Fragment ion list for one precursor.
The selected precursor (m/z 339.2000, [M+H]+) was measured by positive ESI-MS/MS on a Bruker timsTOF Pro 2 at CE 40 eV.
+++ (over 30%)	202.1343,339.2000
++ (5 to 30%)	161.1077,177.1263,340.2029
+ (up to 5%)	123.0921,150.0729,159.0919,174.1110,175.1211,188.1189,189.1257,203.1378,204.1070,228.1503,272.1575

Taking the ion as [M+H]+, the neutral mass is 339.2000 - 1.0073 = 338.1927 Da.
27 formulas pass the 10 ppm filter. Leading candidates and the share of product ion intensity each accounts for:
C12H22N10O2 0.0 ppm, 78%
C19H28ClFN2 +0.6 ppm, 75%
C17H24F2N4O +2.7 ppm, 80%
C20H23FN4 +6.1 ppm, 75%
No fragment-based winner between C17H24F2N4O and C12H22N10O2; C17H24F2N4O is assigned (+2.7 ppm, RDBE 7).
Fragment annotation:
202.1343 C12H16N3+, loss of C5H9F2NO
161.1077 C10H13N2+, loss of C7H12F2N2O
The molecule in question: 3-(4-{2-cyclopropyl-5H,6H,7H-cyclopenta[d]pyrimidin-4-yl}piperazin-1-yl)-2,2-difluoropropan-1-ol (C17H24F2N4O), SMILES C1CCc2c1nc(C1CC1)nc2N1CCN(CC(F)(F)CO)CC1.
